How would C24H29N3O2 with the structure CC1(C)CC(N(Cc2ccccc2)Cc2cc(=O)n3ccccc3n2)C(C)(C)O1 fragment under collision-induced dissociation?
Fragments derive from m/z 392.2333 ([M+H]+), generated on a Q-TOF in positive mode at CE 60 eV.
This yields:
strong (>30%): 91.0547
medium (5-30%): 221.1077 159.0555 132.0686 131.0609
weak (<5%): 249.1026 65.0392 231.0924 143.0612 109.1016 78.0341 147.0551 146.0716
